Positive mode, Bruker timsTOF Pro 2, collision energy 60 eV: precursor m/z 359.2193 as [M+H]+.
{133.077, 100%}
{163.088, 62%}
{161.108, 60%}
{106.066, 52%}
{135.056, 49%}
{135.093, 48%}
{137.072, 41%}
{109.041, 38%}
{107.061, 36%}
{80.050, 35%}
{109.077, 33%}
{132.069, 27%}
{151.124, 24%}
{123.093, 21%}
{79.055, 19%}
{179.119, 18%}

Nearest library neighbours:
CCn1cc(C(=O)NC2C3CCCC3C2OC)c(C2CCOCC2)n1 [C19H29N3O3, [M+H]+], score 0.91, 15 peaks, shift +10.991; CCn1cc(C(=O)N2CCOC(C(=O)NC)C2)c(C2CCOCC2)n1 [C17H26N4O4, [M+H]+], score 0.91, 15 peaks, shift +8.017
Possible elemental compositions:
C18H26N6O2 (+0.8 ppm), C15H32F2N2O3S (+5.2 ppm), C10H27FN8O5 (+8.9 ppm); 42 CHNOPSFCl formulas within 10 ppm
What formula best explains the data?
C18H26N6O2
Deduce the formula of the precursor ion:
C18H27N6O2+
Number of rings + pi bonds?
9
Annotated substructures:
amide; piperidine; pyrazole
Please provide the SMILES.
CCn1cc(C(=O)N2CCCC(n3ccnn3)C2)c(C2CCOCC2)n1
